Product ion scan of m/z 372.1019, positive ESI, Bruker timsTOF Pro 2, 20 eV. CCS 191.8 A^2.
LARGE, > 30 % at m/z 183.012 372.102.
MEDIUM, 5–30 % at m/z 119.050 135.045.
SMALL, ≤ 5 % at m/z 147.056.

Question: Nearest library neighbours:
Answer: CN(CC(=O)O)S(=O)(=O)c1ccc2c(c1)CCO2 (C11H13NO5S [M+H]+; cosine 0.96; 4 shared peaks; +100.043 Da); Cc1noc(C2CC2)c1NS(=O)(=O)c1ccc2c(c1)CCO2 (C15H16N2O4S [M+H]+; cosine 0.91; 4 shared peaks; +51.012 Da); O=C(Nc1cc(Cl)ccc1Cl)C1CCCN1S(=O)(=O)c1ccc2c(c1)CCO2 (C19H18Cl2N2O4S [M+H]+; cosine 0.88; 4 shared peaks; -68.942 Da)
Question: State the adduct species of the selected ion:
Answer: [M+H]+
Question: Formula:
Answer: C18H17N3O4S
Question: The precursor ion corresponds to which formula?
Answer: C18H18N3O4S+
Question: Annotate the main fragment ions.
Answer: 183.012 C8H7O3S+, 119.050 C8H7O+
Question: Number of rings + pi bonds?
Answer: 12
Question: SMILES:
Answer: Cc1ccc(-c2nnc(NS(=O)(=O)c3ccc4c(c3)CCO4)o2)c(C)c1
